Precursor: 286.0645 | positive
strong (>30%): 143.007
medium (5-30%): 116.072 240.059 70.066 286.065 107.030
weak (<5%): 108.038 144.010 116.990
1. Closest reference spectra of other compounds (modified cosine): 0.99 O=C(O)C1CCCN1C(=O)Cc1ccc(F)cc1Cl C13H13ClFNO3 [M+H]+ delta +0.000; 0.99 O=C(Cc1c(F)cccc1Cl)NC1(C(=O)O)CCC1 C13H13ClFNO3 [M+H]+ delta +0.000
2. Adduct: [M+H]+
3. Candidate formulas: C13H13ClFNO3 (+1.5 ppm), C8H17Cl2N5S (-3.3 ppm), C7H13F5NO3P (+6.7 ppm), C6H10ClF2N7O2 (+6.9 ppm), C9H17FNO4PS (-9.7 ppm); 40 CHNOPSFCl formulas within 10 ppm
4. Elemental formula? C13H13ClFNO3
5. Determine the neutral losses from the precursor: CH2O2 (formic acid (or H2O + CO)) to 240.059
6. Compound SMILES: C(C(=O)N1CCCC1C(=O)O)c1c(F)cccc1Cl
7. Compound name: (2R)-1-[2-(2-chloro-6-fluorophenyl)acetyl]pyrrolidine-2-carboxylic acid
8. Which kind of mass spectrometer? Bruker timsTOF Pro 2
9. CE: stepped 20/40/60 eV
10. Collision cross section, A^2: 155.6
